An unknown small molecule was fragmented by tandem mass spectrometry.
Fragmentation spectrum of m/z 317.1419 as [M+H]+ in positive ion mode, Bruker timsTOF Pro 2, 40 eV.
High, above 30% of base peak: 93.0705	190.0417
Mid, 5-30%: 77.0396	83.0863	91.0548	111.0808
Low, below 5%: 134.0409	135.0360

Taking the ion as [M+H]+, the neutral mass is 317.1419 - 1.0073 = 316.1346 Da.
Mass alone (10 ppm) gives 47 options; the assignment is C16H17FN4O2, error +3.4 ppm, RDBE 10.
My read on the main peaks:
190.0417 C9H5FN3O+, loss of C7H13NO
111.0808 C7H11O+, loss of C9H7FN4O
83.0863 C6H11+, loss of C10H7FN4O2
Taken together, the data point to rac-N-[(3aR,6aS)-hexahydro-2H-cyclopenta[b]furan-3a-yl]-2-(4-fluorophenyl)-2H-1,2,3-triazole-4-carboxamide (C16H17FN4O2; O=C(NC12CCCC1OCC2)c1cnn(-c2ccc(F)cc2)n1).
